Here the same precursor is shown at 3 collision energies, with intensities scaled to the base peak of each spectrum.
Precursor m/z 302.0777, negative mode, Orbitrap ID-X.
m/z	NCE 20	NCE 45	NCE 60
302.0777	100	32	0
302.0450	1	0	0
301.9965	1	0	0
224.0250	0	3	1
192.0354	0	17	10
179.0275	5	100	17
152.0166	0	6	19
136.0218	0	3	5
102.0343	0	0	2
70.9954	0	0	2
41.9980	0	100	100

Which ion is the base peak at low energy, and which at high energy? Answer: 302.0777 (C15H13FN3OS-) and 41.9980 (CNO-), respectively.
Question: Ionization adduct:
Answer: [M-H]-
Question: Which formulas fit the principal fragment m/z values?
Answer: 192.0354 C9H8N2OS-; 179.0275 C8H7N2OS-; 41.9980 CNO-
Question: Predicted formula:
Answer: C15H14FN3OS
Question: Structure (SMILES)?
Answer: Cc1sc2nc(CNc3ccc(F)cc3)[nH]c(=O)c2c1C
